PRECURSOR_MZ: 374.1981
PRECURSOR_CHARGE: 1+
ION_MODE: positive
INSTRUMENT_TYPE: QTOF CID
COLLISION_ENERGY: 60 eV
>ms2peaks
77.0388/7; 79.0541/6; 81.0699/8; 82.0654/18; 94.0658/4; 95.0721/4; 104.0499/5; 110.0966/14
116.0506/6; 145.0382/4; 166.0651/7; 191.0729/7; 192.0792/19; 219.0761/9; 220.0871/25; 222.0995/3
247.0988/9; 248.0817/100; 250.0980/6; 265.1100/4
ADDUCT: [M+H]+
FORMULA: C22H23N5O
GROUPS: amide; tertiary amine; benzene ring; pyridine; piperidine; pyrazole
SMILES: O=C(NC1CN2CCC1CC2)c1cn(-c2ccccc2)nc1-c1cccnc1
NAME: N-{1-azabicyclo[2.2.2]octan-3-yl}-1-phenyl-3-(pyridin-3-yl)-1H-pyrazole-4-carboxamide
